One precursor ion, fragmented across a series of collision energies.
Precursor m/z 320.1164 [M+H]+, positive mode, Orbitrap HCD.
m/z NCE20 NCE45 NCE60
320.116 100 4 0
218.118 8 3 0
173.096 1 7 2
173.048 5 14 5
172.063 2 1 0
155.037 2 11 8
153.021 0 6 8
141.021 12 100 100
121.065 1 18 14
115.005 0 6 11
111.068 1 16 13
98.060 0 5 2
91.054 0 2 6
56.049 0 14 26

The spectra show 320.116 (C16H19ClN3O2+) as the strongest signal at low energy, with 141.021 (C6H6ClN2+) taking its place at high energy.
{"formula": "C16H18ClN3O2", "smiles": "Cc1cccc(OCC(=O)N2CC(Cn3cc(Cl)cn3)C2)c1", "name": "1-{3-[(4-chloro-1H-pyrazol-1-yl)methyl]azetidin-1-yl}-2-(3-methylphenoxy)ethan-1-one"}
